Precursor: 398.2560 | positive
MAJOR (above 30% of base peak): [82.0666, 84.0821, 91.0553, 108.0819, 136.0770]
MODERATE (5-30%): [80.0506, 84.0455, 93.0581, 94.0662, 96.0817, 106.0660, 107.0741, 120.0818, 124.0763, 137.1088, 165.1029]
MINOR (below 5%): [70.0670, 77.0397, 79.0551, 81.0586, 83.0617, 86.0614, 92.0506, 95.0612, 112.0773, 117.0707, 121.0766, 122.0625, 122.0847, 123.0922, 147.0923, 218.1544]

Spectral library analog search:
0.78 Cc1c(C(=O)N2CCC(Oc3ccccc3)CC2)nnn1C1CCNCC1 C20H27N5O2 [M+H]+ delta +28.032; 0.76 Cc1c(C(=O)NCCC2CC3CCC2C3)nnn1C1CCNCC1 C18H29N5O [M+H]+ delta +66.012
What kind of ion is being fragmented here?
[M+H]+
Top-ranked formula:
C22H31N5O2
Are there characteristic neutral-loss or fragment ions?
91.0553 = benzyl/tropylium, 84.0821 = tetrahydropyridinium (piperidine type)
Structural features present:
amide; secondary amine; benzene ring; piperidine; pyrrolidine
Suggested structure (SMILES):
Cc1c(C(=O)N2CCC(OCCCc3ccccc3)C2)nnn1C1CCNCC1
MS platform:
Bruker timsTOF Pro 2
Energy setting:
60 eV
Collision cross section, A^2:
194.9
